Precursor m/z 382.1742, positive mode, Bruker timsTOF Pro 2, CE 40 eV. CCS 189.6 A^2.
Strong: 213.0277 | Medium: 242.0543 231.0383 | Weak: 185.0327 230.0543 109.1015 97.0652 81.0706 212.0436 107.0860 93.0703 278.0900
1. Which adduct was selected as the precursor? [M+H]+
2. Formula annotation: C19H22F3N3O2
3. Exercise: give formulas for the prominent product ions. 242.0543 C10H7F3N3O+, 213.0277 C9H4F3N2O+, 185.0327 C8H4F3N2+
4. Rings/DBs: 9
5. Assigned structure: CC(C)C1N(C(=O)c2cccn3cc(C(F)(F)F)nc23)CC12CCOCC2
